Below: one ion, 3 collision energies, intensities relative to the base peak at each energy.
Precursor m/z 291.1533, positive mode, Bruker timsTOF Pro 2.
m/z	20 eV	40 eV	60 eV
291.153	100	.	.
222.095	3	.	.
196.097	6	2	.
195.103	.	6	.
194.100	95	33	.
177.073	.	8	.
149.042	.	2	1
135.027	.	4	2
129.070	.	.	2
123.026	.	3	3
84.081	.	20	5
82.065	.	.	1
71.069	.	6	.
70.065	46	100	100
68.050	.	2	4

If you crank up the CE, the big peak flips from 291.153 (C16H23N2OS+) to 70.065 (C4H8N+).
Fragmented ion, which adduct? [M+H]+. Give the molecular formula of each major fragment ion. 194.100 C11H16NS+, 84.081 C5H10N+, 70.065 C4H8N+. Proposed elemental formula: C16H22N2OS. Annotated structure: c1cccc(SCC2CCN(C(=O)C3CCCN3)C2)c1.
